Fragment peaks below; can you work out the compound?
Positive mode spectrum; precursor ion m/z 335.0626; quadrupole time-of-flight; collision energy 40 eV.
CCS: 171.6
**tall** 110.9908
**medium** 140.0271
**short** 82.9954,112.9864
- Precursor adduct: [M+H]+
- What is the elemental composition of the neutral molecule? C16H15ClN2O2S
- Assigned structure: CN(C(=O)c1cccs1)C1CCN(c2ccccc2Cl)C1=O
